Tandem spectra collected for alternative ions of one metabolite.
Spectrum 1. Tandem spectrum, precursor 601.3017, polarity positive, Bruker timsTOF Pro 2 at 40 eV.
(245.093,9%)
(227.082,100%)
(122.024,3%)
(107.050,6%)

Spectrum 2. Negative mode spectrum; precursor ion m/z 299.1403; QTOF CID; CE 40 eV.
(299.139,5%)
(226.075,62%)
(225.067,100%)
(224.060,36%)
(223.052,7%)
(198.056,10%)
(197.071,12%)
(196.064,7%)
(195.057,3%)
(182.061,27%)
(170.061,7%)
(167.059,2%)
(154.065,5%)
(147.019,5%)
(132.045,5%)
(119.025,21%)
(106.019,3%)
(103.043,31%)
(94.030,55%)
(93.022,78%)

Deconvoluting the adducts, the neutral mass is 300.1472 from 601.3017 as [2M+H]+, 300.1476 from 299.1403 as [M-H]-.
Which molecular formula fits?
C17H20N2O3
Fragmentation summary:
from the [M-H]- precursor, 226.075 C13H10N2O2-; 225.067 C13H9N2O2-; 224.060 C13H8N2O2-; 94.030 C5H4NO-; 93.022 C5H3NO-
Report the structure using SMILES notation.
CC(C)(C)OCc1ccc(NC(=O)c2cc[nH]c(=O)c2)cc1
What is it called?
N-{4-[(tert-butoxy)methyl]phenyl}-2-oxo-1,2-dihydropyridine-4-carboxamide
